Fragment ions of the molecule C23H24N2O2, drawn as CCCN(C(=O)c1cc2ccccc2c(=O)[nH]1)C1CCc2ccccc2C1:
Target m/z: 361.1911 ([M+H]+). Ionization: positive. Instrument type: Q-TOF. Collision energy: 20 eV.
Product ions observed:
131.086 317
172.040 113
213.103 33
231.113 999
361.191 76
CCS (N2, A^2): 186.0
